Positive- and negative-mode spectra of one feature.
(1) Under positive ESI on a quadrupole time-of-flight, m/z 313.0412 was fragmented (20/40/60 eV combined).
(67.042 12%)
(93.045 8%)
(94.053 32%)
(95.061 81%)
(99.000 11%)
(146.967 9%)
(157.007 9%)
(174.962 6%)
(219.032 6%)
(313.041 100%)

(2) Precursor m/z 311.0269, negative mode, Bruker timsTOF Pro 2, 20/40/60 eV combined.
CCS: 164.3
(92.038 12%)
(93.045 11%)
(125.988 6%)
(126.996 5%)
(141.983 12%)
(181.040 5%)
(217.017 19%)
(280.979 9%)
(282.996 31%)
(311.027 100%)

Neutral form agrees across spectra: 312.0339 from 313.0412 as [M+H]+, 312.0342 from 311.0269 as [M-H]-.
Question: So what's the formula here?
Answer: C13H13ClN2O3S
Question: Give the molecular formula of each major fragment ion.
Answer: from the [M+H]+ precursor, 157.007 C5H5N2O2S+, 146.967 C5H4ClOS+, 99.000 C5H4Cl+, 95.061 C5H7N2+, 94.053 C5H6N2+
Question: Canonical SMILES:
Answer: CCOc1ccc(Cl)cc1S(=O)(=O)Nc1ccncc1
